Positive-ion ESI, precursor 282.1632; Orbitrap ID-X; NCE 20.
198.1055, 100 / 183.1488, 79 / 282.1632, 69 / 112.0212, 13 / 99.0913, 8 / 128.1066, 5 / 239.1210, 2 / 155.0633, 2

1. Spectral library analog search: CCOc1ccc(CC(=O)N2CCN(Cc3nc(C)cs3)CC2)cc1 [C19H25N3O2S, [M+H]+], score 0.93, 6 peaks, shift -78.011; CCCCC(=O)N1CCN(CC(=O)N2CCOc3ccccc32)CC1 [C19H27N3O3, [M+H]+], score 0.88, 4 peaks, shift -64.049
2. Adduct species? [M+H]+
3. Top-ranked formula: C14H23N3OS
4. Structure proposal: CCCCC(=O)N1CCN(Cc2nc(C)cs2)CC1
